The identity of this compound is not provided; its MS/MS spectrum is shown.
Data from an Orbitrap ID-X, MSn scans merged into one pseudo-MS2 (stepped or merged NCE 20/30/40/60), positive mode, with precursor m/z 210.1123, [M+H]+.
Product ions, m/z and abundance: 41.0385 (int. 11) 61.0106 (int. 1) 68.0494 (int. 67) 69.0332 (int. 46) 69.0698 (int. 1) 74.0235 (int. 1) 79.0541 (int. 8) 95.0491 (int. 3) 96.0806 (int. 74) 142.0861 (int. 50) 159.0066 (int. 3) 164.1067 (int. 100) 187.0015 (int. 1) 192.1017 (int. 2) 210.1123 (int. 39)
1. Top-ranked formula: C11H15NO3
2. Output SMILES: O=C(O)C1C2CCC(C2)N1C(=O)C1CC1
